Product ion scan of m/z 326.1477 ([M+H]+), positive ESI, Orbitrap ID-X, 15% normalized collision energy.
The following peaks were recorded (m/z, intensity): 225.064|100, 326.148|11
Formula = C16H18F3N3O
Precursor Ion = C16H19F3N3O+
Fragments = 225.064 C11H8F3N2+
Rdbe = 8
Groups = secondary amine; benzene ring; pyrazole; trifluoromethyl
Smiles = FC(F)(F)c1ccn(-c2ccc(CNC3CCOCC3)cc2)n1
Name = N-({4-[3-(trifluoromethyl)-1H-pyrazol-1-yl]phenyl}methyl)oxan-4-amine
